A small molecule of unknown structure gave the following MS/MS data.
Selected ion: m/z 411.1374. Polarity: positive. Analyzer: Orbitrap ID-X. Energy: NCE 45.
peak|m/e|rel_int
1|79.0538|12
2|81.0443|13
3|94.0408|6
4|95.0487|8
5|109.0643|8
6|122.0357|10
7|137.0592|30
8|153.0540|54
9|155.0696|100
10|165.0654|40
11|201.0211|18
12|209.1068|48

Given [M+H]+, one obtains M = 411.1374 - 1.0073 = 410.1301 Da.
How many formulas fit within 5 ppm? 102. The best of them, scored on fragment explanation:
C13H24FN6O4PS 0.0 ppm, 100%
C22H22N2O4S +0.2 ppm, 100%
C14H18N8O7 +0.7 ppm, 95%
C12H20F2N8O4S +1.2 ppm, 100%
Fragment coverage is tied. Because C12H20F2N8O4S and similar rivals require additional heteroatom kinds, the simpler C22H22N2O4S is chosen (+0.2 ppm; RDBE 13).
Reading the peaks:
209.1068 C14H13N2+, loss of C8H10O4S
201.0211 C8H9O4S+, loss of C14H14N2
137.0592 C8H9O2+, loss of C14H14N2O2S
122.0357 C7H6O2+, loss of C15H17N2O2S
109.0643 C7H9O+, loss of C15H14N2O3S
95.0487 C6H7O+, loss of C16H16N2O3S
94.0408 C6H6O+, loss of C16H17N2O3S
81.0443 C4H5N2+, loss of C18H18O4S
79.0538 C6H7+, loss of C16H16N2O4S
Here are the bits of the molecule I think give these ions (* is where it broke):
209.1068 *N1CCN=C1Cc1cccc2ccccc12
201.0211 *S(=O)(=O)c1ccc(OC)c(OC)c1
137.0592 *c1ccc(OC)c(OC)c1
81.0443 *CC1=NCCN1*
Name: 1-[(3,4-dimethoxyphenyl)sulfonyl]-2-(naphthylmethyl)-2-imidazoline; Formula: C22H22N2O4S; SMILES: COc1ccc(S(=O)(=O)N2CCN=C2Cc2cccc3ccccc23)cc1OC
